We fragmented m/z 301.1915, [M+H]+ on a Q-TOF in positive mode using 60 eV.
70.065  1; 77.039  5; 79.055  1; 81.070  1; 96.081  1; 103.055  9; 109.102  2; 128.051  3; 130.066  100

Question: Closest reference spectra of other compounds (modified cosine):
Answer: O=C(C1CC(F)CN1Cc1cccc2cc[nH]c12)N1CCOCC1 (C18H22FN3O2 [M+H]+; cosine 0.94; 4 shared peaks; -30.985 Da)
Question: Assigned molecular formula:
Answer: C18H24N2O2
Question: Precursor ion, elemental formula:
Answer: C18H25N2O2+
Question: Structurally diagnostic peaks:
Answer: 130.066 = indolylmethyl (quinolinium), 77.039 = phenyl
Question: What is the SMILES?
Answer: CC1(C)CC(NC(=O)Cc2c[nH]c3ccccc23)C(C)(C)O1
